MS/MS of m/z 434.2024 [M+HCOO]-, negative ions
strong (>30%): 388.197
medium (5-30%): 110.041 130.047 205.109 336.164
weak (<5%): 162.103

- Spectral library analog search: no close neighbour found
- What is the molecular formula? C17H26F3N5O2
- Molecular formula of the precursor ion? C18H27F3N5O4-
- Rings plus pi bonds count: 6
- Write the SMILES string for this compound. COC1(C(F)(F)F)CCN(C(=O)NC2CCc3nnc(C(C)C)n3C2)CC1
- Instrument: Bruker timsTOF Pro 2
- Energy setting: stepped 20/40/60 eV
- CCS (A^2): 278.9
